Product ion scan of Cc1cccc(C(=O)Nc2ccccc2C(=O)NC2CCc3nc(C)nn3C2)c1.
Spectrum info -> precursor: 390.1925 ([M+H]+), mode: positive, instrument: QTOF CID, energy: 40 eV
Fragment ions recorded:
Mz:119.050 rel_int:100; Mz:238.087 rel_int:40; Mz:91.055 rel_int:31; Mz:146.024 rel_int:16; Mz:153.114 rel_int:11; Mz:136.087 rel_int:6
CCS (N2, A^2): 188.6
